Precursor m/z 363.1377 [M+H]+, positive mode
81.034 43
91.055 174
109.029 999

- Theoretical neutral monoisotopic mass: 362.1300
- What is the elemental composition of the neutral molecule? C18H22N2O4S
- Product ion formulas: 109.029 C6H5O2+, 91.055 C7H7+, 81.034 C5H5O+
- What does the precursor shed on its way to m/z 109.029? C12H18N2O2S
- SMILES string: Cc1ccc(S(=O)(=O)N2CCCN(C(=O)c3occc3C)CC2)cc1
- Which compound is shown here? 1-(4-methylbenzenesulfonyl)-4-(3-methylfuran-2-carbonyl)-1,4-diazepane
- Instrument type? Bruker timsTOF Pro 2
- Collision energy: 60 eV
- Collision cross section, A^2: 260.0
